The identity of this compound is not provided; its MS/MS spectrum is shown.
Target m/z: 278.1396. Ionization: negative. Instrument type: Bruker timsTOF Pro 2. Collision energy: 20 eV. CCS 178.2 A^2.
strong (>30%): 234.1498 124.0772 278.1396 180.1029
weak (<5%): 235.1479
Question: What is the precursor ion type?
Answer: [M-H]-
Question: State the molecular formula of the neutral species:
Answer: C15H21NO4
Question: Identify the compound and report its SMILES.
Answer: O=C(CC1CCCC1)N(C)Cc1cc(C(=O)O)c(C)o1
Question: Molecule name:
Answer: 5-[(2-cyclopentyl-N-methylacetamido)methyl]-2-methylfuran-3-carboxylic acid
